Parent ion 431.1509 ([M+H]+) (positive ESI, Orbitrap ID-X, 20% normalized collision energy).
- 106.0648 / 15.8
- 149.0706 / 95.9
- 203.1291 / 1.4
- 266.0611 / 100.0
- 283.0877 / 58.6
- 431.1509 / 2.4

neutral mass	430.1441
candidate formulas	C17H29Cl2FN2O5 (-0.3 ppm), C14H26N2O13 (+0.3 ppm), C24H19FN4O3 (-1.2 ppm); 108 CHNOPSFCl formulas within 5 ppm
formula	C24H19FN4O3
fragments	283.0877 C16H12FN2O2+, 266.0611 C16H9FNO2+, 149.0706 C8H9N2O+, 106.0648 C7H8N+
smiles	NC(=O)Nc1ccc(CNC(=O)c2ccccc2-c2ncc(-c3ccc(F)cc3)o2)cc1
